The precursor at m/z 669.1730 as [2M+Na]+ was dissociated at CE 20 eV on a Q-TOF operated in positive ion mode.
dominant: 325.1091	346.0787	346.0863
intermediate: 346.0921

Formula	C12H16F3N3O2S
